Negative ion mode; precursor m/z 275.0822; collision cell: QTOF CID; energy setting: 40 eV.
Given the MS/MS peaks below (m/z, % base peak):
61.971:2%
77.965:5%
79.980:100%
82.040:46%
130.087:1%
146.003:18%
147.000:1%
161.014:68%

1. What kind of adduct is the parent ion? [M-H]-
2. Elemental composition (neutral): C9H16N4O4S
3. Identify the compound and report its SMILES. O=S(=O)(NC(CC(C)C)C(=O)O)c1cnn(C)n1
